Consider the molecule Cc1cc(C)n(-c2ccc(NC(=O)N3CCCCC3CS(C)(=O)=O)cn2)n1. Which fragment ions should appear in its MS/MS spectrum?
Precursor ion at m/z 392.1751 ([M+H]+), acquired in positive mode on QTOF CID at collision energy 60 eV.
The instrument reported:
215.093 100
172.063 56
174.067 35
171.056 31
119.025 25
147.056 8
173.063 8
158.048 8
183.043 7
198.067 6
159.048 6
157.040 5
131.061 5
133.040 5
91.030 4
188.087 4
